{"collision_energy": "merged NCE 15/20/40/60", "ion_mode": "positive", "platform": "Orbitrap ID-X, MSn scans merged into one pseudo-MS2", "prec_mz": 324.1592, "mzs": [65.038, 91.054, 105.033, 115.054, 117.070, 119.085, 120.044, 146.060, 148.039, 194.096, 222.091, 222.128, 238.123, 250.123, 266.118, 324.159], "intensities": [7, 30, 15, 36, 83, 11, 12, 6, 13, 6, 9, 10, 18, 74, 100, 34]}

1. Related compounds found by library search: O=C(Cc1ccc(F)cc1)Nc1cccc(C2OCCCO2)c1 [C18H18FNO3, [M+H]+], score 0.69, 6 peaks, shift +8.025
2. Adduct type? [M+H]+
3. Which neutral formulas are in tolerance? C20H21NO3 (-0.7 ppm), C8H21F4N7S (+1.2 ppm), C15H21F4NO2 (+3.3 ppm), C17H22FNO4 (-4.2 ppm); 18 CHNOPSFCl formulas within 5 ppm
4. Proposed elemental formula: C20H21NO3
5. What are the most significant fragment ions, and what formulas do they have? 266.118 C17H16NO2+; 250.123 C17H16NO+; 238.123 C16H16NO+; 148.039 C8H6NO2+; 117.070 C9H9+; 115.054 C9H7+; 105.033 C7H5O+; 91.054 C7H7+
6. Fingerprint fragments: 91.054 = benzyl/tropylium
7. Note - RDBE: 11
8. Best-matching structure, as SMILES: O=C(Nc1cccc(C2OCCCO2)c1)C1(c2ccccc2)CC1
